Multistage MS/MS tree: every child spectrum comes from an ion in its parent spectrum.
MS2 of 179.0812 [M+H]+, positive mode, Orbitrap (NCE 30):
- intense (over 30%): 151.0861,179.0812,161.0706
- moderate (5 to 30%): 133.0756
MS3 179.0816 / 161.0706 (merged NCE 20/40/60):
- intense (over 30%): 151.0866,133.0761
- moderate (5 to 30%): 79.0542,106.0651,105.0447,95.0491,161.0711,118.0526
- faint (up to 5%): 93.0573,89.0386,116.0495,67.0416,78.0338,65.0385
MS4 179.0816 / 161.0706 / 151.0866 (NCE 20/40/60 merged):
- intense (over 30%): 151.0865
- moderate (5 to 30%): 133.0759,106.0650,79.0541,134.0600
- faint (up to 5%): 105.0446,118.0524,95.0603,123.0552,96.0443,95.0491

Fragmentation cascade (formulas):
C9H11N2O2+, minus H2O gives C9H9N2O+
Best-fit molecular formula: C9H10N2O2. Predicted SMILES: O=C(O)c1ccc2c(n1)CCCN2.
